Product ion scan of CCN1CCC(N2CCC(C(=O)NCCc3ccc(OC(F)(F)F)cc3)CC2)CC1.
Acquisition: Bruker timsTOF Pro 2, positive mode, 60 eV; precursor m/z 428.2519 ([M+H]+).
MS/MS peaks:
strong (>30%): 112.1122 [C7H14N+]
medium (5-30%): 84.0809 [C5H10N+] 110.0967 [C7H12N+]
weak (<5%): 69.0704 [C5H9+] 82.0655 [C5H8N+] 138.0915 [C8H12NO+]
